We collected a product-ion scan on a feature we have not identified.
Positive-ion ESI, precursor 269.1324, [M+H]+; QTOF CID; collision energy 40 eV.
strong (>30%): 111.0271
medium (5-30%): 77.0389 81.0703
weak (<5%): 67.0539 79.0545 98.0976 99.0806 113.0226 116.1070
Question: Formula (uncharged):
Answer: C13H20N2O2S
Question: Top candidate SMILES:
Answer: CC(NC(=O)NC1(CO)CCCC1)c1cccs1
